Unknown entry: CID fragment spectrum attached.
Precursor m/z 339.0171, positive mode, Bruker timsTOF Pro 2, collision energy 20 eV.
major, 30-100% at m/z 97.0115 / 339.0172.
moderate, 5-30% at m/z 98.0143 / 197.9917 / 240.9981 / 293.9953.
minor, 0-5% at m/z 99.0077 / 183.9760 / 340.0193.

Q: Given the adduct [M+H]+, what is the neutral mass? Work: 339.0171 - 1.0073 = 338.0098 Da.
The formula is C14H15BrN2OS (+2.9 ppm, RDBE 8).
Sub-formulas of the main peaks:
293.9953 C13H13BrNS+, loss of formamide (or NH3 + CO) (CH3NO)
240.9981 C9H10BrN2O+, loss of C5H6S
197.9917 C8H9BrN+, loss of C6H7NOS
183.9760 C7H7BrN+, loss of C7H9NOS
97.0115 C5H5S+, loss of C9H11BrN2O
Fragment-to-structure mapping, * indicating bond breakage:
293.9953 *C(c1cccc(Br)c1)N(C)Cc1ccsc1
240.9981 *N(C)C(C(N)=O)c1cccc(Br)c1
197.9917 *C(c1cccc(Br)c1)N(*)C
97.0115 *Cc1ccsc1
Pretty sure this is CN(Cc1ccsc1)C(C(N)=O)c1cccc(Br)c1 - formula checks out as C14H15BrN2OS.
